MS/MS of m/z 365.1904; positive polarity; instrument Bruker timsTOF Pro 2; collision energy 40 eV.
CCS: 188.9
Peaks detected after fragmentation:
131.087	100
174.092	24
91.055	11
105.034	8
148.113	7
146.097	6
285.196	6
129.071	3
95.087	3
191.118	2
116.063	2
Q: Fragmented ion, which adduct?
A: [M+H]+
Q: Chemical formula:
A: C19H28N2O3S
Q: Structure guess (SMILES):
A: CS(=O)(=O)C1(CNC(=O)N2CCC(c3ccccc3)C2)CCCCC1
Q: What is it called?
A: N-[(1-methanesulfonylcyclohexyl)methyl]-3-phenylpyrrolidine-1-carboxamide
